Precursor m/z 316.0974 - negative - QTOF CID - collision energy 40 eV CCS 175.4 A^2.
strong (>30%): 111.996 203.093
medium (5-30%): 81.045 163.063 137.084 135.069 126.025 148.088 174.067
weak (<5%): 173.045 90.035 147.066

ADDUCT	[M-H]-
FORMULA	C15H16ClN5O
SMILES	O=C(NCc1nnc(C2CC2)n1C1CC1)c1ccncc1Cl
